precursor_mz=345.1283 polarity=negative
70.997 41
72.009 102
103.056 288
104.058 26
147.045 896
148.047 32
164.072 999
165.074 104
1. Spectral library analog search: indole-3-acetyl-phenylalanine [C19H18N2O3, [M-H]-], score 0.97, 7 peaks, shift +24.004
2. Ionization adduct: [M-H]-
3. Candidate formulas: C8H18ClF3N10 (-0.2 ppm), C18H22N2O3S (+1.3 ppm), C12H28Cl2N4OS (-1.5 ppm), C10H18N8O6 (+1.9 ppm), C10H27ClN6OS2 (-5.9 ppm); 78 CHNOPSFCl formulas within 10 ppm
4. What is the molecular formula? C18H22N2O3S
5. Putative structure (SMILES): CC(C)(C)c1nc(CC(=O)NC(Cc2ccccc2)C(=O)O)cs1
6. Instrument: Bruker timsTOF Pro 2
7. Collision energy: 40 eV
8. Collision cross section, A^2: 185.3
